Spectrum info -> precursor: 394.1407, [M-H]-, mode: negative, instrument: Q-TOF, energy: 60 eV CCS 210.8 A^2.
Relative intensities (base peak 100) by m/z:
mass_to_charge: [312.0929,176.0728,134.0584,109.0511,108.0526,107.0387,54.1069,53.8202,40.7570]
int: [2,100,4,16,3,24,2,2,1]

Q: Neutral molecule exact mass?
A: 395.1481
Q: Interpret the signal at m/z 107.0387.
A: C6H5NO-
Q: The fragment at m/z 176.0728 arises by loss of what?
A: C11H10N2O3
Q: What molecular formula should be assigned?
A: C21H21N3O5
Q: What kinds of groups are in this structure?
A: amide; lactam; benzene ring
Q: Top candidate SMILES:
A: CC1Oc2ccc(NC(=O)COc3ccc(N4CCCC4=O)cc3)cc2NC1=O
Q: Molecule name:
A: N-(2-methyl-3-oxo-3,4-dihydro-2H-1,4-benzoxazin-6-yl)-2-[4-(2-oxopyrrolidin-1-yl)phenoxy]acetamide
